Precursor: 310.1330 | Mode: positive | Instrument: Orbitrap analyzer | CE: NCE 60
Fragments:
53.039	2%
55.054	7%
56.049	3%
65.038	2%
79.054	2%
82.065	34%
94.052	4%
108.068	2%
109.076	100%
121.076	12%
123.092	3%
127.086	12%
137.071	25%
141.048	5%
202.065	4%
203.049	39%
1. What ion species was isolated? [M+H]+
2. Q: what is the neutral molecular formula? C13H19N5O2S
3. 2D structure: CCc1cc(CNS(=O)(=O)c2cn3c(n2)CCCC3)[nH]n1
4. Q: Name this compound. N-[(3-ethyl-1H-pyrazol-5-yl)methyl]-5H,6H,7H,8H-imidazo[1,2-a]pyridine-2-sulfonamide
